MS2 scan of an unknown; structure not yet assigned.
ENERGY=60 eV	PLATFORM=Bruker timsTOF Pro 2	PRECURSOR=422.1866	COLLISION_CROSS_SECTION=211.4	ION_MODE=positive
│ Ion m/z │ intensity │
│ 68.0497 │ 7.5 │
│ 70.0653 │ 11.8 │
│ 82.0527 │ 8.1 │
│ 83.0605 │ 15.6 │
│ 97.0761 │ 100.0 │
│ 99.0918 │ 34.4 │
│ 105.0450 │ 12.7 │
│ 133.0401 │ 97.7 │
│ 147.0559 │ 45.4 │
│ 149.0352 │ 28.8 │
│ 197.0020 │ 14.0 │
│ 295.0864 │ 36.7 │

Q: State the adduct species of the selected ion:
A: [M+H]+
Q: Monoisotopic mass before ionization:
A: 421.1784
Q: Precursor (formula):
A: C19H28N5O4S+
Q: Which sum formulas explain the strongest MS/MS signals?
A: 295.0864 C12H15N4O3S+; 133.0401 C7H5N2O+; 97.0761 C5H9N2+
Q: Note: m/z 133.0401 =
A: C7H5N2O+
Q: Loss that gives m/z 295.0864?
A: C7H13NO
Q: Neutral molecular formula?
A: C19H27N5O4S
Q: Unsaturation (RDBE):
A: 9
Q: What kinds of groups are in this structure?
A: amide, tertiary amine, sulfonamide, benzene ring, piperazine, imidazole
Q: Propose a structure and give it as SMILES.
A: O=C(CN1CCN(S(=O)(=O)c2ccc3[nH]c(=O)[nH]c3c2)CC1)N1CCCCCC1
Q: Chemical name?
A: 5-({4-[2-(azepan-1-yl)-2-oxoethyl]piperazin-1-yl}sulfonyl)-2,3-dihydro-1H-1,3-benzodiazol-2-one
